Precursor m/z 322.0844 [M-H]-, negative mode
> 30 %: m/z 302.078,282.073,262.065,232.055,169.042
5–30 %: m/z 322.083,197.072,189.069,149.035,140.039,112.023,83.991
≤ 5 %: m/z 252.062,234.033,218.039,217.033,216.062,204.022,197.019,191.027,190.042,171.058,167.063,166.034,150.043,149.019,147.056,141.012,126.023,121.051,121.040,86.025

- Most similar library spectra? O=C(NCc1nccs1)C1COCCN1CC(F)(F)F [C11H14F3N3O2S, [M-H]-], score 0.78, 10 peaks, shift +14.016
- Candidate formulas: C12H16F3N3O2S (+0.4 ppm), C10H19ClN5O3P (+0.8 ppm), C15H15F2N3OS (+4.0 ppm), C12H19F2N3OS2 (-6.5 ppm); 64 CHNOPSFCl formulas within 10 ppm
- Which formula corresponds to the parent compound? C12H16F3N3O2S
- Key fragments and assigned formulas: 302.078 C12H14F2N3O2S-, 282.073 C12H13FN3O2S-, 262.065 C12H12N3O2S-, 169.042 C7H6FN2O2-, 112.023 C5H6NS-
- Translate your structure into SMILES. CC(NC(=O)C1COCCN1CC(F)(F)F)c1nccs1
- Which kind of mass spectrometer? Bruker timsTOF Pro 2
- Collision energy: 20 eV
- CCS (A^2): 166.4
